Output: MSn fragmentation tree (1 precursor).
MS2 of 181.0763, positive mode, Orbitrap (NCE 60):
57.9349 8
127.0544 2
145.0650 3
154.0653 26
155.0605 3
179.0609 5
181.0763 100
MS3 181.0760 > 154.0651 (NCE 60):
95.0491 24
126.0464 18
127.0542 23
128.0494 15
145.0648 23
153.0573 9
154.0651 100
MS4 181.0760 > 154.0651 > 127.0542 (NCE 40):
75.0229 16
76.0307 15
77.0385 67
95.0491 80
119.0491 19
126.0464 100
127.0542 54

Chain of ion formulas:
C12H9N2+ -(CHN)-> C11H8N+ -(CHN)-> C10H7+
{"adduct": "[M+H]+", "formula": "C12H8N2", "class": "Organoheterocyclic compounds / Phenanthrolines", "smiles": "c1cnc2c(c1)ccc1cccnc12", "name": "1,10-phenanthroline"}
